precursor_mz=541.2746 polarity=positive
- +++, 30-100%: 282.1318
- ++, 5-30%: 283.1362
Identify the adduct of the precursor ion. [2M+Na]+. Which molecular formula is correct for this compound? C12H21NO5. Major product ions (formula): 282.1318 C12H21NNaO5+. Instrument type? Bruker timsTOF Pro 2. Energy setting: 20 eV. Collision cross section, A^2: 218.4.
